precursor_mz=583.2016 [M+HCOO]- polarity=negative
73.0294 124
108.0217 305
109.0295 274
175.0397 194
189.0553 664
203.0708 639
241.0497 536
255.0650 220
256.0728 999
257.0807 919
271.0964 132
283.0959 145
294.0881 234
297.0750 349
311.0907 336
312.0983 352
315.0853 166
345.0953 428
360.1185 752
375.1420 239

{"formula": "C26H34O12", "class": "Lignan glycosides", "np_class": "Shikimates and Phenylpropanoids > Lignans > Arylnaphthalene and aryltetralin lignans", "name": "(+)-Cycloolivil glucoside", "smiles": "COc1cc2c(cc1O)C(c1ccc(OC3OC(CO)C(O)C(O)C3O)c(OC)c1)C(CO)C(O)(CO)C2", "instrument": "Orbitrap ID-X", "collision_energy": "NCE 60"}
